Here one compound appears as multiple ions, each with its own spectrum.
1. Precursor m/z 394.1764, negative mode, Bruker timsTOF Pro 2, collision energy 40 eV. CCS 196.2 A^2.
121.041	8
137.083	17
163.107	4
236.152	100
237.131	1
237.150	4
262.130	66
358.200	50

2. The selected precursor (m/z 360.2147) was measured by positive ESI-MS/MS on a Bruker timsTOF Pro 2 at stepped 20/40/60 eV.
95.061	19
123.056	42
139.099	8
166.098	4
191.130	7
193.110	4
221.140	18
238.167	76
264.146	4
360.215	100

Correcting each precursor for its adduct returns 359.2070 from 394.1764 as [M+Cl]-, 359.2074 from 360.2147 as [M+H]+.
1. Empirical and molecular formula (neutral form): C17H25N7O2
2. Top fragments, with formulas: from the [M+H]+ precursor, 238.167 C11H20N5O+; 221.140 C11H17N4O+; 139.099 C6H11N4+; 123.056 C6H7N2O+; 95.061 C5H7N2+
3. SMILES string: Cc1nccn1CC(=O)NC1CCOCC1Nc1cc(N(C)C)ncn1
